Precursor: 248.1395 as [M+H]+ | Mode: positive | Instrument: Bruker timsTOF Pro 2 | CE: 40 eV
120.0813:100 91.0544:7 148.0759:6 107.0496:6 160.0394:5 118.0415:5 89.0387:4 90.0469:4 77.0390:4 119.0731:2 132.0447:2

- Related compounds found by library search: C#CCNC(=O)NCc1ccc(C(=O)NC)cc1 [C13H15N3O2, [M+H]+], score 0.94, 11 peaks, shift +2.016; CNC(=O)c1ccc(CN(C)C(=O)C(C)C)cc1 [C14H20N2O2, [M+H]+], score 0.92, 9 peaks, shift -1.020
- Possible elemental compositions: C13H17N3O2 (+0.6 ppm), C8H17F4N3O (+5.9 ppm), C12H22ClNO2 (-6.8 ppm); 6 CHNOPSFCl formulas within 10 ppm
- Determine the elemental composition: C13H17N3O2
- Main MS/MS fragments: 148.0759 C9H10NO+; 120.0813 C8H10N+; 91.0544 C7H7+
- Index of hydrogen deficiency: 7
- So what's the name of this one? N-methyl-4-({[(prop-2-en-1-yl)carbamoyl]amino}methyl)benzamide
- SMILES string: C=CCNC(=O)NCc1ccc(C(=O)NC)cc1
